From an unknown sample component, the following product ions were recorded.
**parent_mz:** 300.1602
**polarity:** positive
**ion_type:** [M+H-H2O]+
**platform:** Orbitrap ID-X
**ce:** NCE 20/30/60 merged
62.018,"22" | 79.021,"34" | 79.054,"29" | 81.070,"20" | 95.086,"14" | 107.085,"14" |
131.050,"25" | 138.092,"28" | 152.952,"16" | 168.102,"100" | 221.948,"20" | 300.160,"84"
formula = C18H23NO4
groups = carboxylic acid, amide, benzene ring, pyrrolidine
smiles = C1CC2(CCOCC2)CN1C(=O)CC(C(=O)O)c1ccccc1
